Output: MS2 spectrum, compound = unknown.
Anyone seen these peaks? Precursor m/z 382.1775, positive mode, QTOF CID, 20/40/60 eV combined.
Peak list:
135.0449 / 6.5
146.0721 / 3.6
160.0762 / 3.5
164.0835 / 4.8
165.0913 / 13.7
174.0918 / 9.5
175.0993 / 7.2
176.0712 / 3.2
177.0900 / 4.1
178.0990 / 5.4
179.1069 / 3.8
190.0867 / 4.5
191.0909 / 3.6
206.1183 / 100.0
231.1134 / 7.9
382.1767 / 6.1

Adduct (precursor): [M+H]+. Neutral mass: 381.1689. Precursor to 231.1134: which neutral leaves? C8H9NO2. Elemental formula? C21H23N3O4. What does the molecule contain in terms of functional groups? methoxy; tertiary amine; benzene ring. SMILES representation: COc1ccc(-c2nc(CN3CCc4cc(OC)c(OC)cc4C3)no2)cc1.
